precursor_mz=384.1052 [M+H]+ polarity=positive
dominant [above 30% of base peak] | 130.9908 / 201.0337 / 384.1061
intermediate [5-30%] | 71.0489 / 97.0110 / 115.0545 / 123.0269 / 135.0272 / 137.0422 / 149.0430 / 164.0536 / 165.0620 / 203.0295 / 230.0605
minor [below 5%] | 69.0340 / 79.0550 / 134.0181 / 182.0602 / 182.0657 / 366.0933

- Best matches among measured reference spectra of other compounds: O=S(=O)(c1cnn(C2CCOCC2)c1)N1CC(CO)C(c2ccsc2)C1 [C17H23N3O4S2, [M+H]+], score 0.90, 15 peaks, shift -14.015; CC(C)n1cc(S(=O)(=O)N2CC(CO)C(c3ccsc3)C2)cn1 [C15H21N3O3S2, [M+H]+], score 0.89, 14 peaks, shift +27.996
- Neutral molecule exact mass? 383.0973
- Candidate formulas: C16H21N3O4S2 (+1.5 ppm), C19H18ClN5S (+2.0 ppm), C21H16ClF2N3 (-5.6 ppm), C11H19F2N7O2S2 (-8.0 ppm); 143 CHNOPSFCl formulas within 10 ppm
- Neutral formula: C16H21N3O4S2
- Give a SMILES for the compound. O=S(=O)(c1cnn(C2CCOC2)c1)N1CC(CO)C(c2ccsc2)C1
- Compound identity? (1-{[1-(oxolan-3-yl)-1H-pyrazol-4-yl]sulfonyl}-4-(thiophen-3-yl)pyrrolidin-3-yl)methanol
- Instrument: Bruker timsTOF Pro 2
- Energy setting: 20/40/60 eV combined
- CCS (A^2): 187.3
